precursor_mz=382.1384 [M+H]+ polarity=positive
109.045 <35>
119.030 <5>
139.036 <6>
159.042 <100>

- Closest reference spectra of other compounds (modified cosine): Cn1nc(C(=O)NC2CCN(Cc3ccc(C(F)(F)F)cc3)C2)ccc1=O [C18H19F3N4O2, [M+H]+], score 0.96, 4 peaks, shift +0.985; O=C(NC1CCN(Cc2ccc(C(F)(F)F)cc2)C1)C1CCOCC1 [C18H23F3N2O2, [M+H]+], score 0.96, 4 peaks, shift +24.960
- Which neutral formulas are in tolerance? C10H20ClF4N7O2 (+2.1 ppm), C18H18F3N3O3 (+2.9 ppm), C12H27Cl2F2N5S (-5.5 ppm); 115 CHNOPSFCl formulas within 10 ppm
- Which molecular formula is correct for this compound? C18H18F3N3O3
- Any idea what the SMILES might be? CCOC(=O)N1CCc2nn(Cc3cccc(C(F)(F)F)c3)c(=O)cc2C1
- Instrument: Bruker timsTOF Pro 2
- Collision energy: 60 eV
- Collision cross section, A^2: 245.3
